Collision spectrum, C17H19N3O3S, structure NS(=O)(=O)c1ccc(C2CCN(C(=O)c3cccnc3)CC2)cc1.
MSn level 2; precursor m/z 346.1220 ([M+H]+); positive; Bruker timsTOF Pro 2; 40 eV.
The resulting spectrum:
[329.096]=14 [C17H17N2O3S+]
[265.134]=100 [C17H17N2O+]
[264.127]=62 [C17H16N2O+]
[143.086]=37 [C11H11+]
[128.063]=53 [C10H8+]
[115.055]=13 [C9H7+]
[108.045]=50 [C6H6NO+]
[106.030]=58 [C6H4NO+]
